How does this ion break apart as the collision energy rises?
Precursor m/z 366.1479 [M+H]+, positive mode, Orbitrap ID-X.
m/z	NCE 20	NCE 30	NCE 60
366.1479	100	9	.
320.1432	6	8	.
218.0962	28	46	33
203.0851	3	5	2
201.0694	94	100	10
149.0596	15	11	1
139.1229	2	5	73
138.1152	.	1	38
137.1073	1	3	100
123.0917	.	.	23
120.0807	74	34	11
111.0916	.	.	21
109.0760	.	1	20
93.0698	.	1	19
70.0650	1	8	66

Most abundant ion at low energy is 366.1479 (C17H24N3O4S+); at high energy it is 137.1073 (C8H13N2+).
{"fragments": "201.0694 C8H13N2O2S+; 149.0596 C9H9O2+; 139.1229 C8H15N2+; 138.1152 C8H14N2+; 137.1073 C8H13N2+; 123.0917 C7H11N2+; 120.0807 C8H10N+; 111.0916 C6H11N2+", "formula": "C17H23N3O4S", "smiles": "CCc1nn(C)c(CC)c1S(=O)(=O)NC(C(=O)O)c1cccc(C)c1"}
